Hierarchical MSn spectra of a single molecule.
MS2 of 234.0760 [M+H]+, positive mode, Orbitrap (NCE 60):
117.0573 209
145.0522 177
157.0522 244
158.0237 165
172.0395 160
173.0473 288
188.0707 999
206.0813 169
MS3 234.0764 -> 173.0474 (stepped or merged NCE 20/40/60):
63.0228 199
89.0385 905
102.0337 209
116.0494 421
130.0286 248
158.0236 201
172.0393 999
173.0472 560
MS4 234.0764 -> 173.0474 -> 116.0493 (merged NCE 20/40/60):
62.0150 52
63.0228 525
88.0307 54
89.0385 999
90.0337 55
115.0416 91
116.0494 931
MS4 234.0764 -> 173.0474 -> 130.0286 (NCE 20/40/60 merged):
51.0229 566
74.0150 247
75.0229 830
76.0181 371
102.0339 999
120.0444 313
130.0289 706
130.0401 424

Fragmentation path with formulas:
C12H12NO4+ -(C2H5O2)-> C10H7NO2+ -(C2H3O)-> C8H4NO+
- Which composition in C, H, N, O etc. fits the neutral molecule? C12H11NO4
- Structural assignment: COc1cc2ccc(C(=O)O)nc2cc1OC
